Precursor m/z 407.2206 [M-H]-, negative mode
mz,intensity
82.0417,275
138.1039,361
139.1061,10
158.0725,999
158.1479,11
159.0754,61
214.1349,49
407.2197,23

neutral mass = 408.2274
formula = C22H28N6O2
fragments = 158.0725 C9H8N3-, 138.1039 C7H12N3-, 82.0417 C3H4N3-
smiles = n1c(-c2ccccc2)cc(NC(=O)C(=O)Nc2ccnn2CC(C)C)n1C(C)(C)C
name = N'-(1-tert-butyl-3-phenyl-1H-pyrazol-5-yl)-N-[1-(2-methylpropyl)-1H-pyrazol-5-yl]ethanediamide
instrument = Bruker timsTOF Pro 2
collision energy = 40 eV
ccs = 212.9
